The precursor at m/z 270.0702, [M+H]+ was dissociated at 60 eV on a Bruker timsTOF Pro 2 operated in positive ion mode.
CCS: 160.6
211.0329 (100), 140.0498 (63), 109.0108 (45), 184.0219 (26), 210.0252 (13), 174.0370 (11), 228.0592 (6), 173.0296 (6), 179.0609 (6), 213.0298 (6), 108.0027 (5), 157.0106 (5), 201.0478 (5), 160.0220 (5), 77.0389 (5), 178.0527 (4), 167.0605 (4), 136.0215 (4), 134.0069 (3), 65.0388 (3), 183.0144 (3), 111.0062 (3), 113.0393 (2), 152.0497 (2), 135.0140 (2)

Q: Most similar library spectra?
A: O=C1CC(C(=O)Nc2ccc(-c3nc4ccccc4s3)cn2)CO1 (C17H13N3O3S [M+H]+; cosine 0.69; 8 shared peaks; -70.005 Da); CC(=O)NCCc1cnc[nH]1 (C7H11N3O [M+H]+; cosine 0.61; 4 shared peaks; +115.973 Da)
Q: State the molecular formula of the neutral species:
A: C14H11N3OS
Q: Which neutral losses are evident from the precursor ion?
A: C2H2O (ketene) to 228.0592
Q: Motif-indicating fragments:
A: 77.0389 = phenyl
Q: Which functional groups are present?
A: amide, benzene ring, pyridine, thiazole
Q: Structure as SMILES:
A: c1nc(NC(C)=O)ccc1-c1nc2ccccc2s1
